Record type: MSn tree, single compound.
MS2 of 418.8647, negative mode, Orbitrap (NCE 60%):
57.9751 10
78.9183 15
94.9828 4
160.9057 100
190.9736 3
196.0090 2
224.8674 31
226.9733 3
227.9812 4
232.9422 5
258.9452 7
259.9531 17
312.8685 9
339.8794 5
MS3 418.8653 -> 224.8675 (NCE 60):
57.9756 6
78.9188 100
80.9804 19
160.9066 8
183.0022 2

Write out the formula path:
C12H8BrN2O2S4- -(C8H6N2S2)-> C4H2BrO2S2-
1. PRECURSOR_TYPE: [M-H]-
2. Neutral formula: C12H9BrN2O2S4
3. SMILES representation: CSc1nc2ccc(NS(=O)(=O)c3ccc(Br)s3)cc2s1
4. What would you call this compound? Cyto6H6
